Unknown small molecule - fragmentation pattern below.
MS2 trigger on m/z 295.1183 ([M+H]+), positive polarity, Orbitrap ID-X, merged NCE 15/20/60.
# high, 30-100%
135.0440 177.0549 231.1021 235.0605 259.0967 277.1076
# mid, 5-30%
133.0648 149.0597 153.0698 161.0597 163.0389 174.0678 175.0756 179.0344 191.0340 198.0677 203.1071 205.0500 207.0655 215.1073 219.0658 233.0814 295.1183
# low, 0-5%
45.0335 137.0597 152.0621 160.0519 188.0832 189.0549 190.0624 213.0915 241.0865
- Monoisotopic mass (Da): 294.1103
- Fragment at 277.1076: C15H17O5+
- Based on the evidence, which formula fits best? C15H18O6
- Assign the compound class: Phenylpropanoids and polyketides / Isocoumarins and derivatives
- Can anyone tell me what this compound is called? 3-(2,4-dihydroxypentyl)-8-hydroxy-6-methoxyisochromen-1-one
- Report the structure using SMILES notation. COc1cc(O)c2c(=O)oc(CC(O)CC(C)O)cc2c1
